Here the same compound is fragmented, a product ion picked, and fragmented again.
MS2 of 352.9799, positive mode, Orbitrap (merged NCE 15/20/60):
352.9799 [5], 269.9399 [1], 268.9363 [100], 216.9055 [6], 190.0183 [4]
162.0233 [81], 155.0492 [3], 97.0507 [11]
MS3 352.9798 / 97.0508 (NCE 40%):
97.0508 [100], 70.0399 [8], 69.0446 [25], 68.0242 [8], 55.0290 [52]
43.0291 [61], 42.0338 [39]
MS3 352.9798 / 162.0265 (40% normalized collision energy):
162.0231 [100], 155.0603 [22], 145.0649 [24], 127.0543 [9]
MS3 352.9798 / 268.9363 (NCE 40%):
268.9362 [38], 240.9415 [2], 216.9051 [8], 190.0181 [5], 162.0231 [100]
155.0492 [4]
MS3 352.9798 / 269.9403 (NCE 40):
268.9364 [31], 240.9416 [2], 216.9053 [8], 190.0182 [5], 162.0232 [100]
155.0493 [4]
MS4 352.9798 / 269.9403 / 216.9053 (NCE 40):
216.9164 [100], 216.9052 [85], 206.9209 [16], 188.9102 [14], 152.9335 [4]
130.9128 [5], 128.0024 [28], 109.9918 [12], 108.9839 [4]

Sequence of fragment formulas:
C13H11BrClN4O+, minus C10H6BrClO gives C3H5N4+
C13H11BrClN4O+, minus C2H4N4 gives C11H7BrClO+
Precursor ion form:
[M+H]+
Predicted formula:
C13H10BrClN4O
Best-matching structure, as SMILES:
Clc1cc(Br)ccc1-c1ccc(CNc2ncn[nH]2)o1
